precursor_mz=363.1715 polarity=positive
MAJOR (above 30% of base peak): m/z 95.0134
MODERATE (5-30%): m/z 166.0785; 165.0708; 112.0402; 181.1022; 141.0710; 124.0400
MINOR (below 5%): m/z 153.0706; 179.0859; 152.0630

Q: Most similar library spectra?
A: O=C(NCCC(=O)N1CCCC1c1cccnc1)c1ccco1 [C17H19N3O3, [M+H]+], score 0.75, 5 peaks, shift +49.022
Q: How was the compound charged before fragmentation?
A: [M+H]+
Q: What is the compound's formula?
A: C22H22N2O3
Q: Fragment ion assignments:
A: 166.0785 C13H10+, 165.0708 C13H9+, 95.0134 C5H3O2+
Q: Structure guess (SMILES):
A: c12ccccc1c(C1CCCN1C(=O)CCNC(=O)c1ccco1)ccc2
Q: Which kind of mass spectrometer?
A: Bruker timsTOF Pro 2
Q: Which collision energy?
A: 60 eV
Q: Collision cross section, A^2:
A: 189.0
